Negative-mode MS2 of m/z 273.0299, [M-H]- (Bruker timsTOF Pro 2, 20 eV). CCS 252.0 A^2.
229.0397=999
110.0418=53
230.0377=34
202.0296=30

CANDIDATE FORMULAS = C10H7N6O2P (+1.3 ppm), C8H7F5N2O3 (-1.8 ppm), C11H6F4N2O2 (+2.3 ppm), C10H20Cl2S2 (-4.3 ppm), C9H12ClN4O2P (-5.3 ppm); 48 CHNOPSFCl formulas within 10 ppm
FORMULA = C11H6F4N2O2
FRAGMENTS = 229.0397 C10H5F4N2-
NEUTRAL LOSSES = CO2 (carbon dioxide) to 229.0397
SMILES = O=C(O)c1cnn(-c2cccc(F)c2)c1C(F)(F)F
